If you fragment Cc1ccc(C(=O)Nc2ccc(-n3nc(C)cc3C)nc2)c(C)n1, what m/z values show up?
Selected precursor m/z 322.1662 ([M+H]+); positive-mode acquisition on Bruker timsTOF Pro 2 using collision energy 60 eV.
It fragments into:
(77.039, 41) (79.055, 33) (106.066, 100) (108.069, 12) (120.069, 17) (133.077, 7) (134.061, 13) (145.077, 7) (146.074, 14) (148.088, 14) (160.088, 20) (174.067, 9)
CCS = 186.4
